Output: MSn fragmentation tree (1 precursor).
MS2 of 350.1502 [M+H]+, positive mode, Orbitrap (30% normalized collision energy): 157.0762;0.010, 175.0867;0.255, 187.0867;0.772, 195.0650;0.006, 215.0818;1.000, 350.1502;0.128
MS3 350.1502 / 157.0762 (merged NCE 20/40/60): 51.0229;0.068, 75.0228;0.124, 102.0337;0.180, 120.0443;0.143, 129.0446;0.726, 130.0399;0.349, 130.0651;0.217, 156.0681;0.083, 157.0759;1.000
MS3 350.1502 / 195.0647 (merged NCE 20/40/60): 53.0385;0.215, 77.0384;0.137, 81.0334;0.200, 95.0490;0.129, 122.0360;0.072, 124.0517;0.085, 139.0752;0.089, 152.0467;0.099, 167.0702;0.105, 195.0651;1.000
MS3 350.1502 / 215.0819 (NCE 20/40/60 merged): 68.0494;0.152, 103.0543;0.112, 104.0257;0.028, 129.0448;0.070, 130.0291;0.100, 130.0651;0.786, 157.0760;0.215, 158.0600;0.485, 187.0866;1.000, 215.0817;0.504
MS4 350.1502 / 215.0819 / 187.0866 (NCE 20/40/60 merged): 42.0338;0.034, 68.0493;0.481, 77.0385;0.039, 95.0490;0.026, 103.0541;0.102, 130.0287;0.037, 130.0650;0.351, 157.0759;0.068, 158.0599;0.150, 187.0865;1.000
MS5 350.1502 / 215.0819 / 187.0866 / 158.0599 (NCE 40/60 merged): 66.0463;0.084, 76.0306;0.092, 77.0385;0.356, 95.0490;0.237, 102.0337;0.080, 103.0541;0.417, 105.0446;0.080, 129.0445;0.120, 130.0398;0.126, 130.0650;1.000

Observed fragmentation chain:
C20H20N3O3+, minus C10H11NO3 gives C10H9N2+
C20H20N3O3+, minus C8H9NO gives C12H11N2O2+, minus CO gives C11H11N2O+, minus CH3N gives C10H8NO+
Best-fit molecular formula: C20H19N3O3. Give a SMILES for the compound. O=C(C)c1cccc(NC(=O)COc2nc(CC)nc3ccccc23)c1.
